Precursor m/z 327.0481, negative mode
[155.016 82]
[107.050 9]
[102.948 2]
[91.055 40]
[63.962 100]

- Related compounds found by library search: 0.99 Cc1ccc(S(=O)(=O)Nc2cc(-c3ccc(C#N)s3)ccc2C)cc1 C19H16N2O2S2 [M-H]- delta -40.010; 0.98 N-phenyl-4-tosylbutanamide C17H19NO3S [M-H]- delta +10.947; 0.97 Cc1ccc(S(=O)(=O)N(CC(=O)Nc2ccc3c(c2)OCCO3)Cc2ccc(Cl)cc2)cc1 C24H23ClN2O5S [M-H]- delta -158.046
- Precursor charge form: [M-H]-
- Give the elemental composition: C13H16N2O4S2
- SMILES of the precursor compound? C1SC(C(=O)OC)CC1=NNS(=O)(=O)c1ccc(C)cc1
- Instrument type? Orbitrap ID-X
- CE: NCE 60
